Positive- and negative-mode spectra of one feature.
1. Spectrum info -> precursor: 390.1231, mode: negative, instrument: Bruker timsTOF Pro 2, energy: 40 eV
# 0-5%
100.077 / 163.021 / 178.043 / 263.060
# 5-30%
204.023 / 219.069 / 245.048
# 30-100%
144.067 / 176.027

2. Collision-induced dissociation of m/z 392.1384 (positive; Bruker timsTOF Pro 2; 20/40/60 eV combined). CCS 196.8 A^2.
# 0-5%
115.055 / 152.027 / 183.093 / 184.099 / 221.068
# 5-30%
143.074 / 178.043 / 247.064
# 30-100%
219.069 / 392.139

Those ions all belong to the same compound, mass 391.1304 from 390.1231 as [M-H]-; 391.1311 from 392.1384 as [M+H]+.
FORMULA: C19H22ClN3O4
FRAGMENTS: from the [M-H]- precursor, 245.048 C13H10ClN2O-, 219.069 C12H12ClN2-, 176.027 C10H7ClN-, 144.067 C6H10NO3-
SMILES: Cc1nn(-c2ccc(Cl)cc2)c(C)c1CC(=O)N1CCOC(CC(=O)O)C1
